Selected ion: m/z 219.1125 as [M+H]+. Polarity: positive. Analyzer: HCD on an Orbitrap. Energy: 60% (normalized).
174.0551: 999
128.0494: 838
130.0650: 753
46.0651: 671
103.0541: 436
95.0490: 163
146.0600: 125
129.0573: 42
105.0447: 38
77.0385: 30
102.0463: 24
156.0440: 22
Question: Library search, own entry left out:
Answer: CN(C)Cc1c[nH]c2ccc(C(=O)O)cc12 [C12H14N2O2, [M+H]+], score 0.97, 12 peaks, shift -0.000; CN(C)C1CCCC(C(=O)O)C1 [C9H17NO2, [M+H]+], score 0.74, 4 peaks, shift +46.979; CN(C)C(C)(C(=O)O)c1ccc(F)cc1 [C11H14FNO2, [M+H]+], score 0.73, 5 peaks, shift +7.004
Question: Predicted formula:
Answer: C12H14N2O2
Question: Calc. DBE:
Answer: 7
Question: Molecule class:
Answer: Organoheterocyclic compounds / Indoles and derivatives
Question: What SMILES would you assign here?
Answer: CN(C)Cc1c[nH]c2cc(C(=O)O)ccc12
